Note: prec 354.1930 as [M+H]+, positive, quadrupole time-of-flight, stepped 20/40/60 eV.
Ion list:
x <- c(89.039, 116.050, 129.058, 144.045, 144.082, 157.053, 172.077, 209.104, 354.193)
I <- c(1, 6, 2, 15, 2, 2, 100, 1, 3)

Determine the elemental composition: C19H23N5O2. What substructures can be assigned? amide; methoxy; benzene ring; indole; pyrrolidine. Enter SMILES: CCn1cc(C(=O)N2CC(OC)C(c3cn(C)nn3)C2)c2ccccc21.
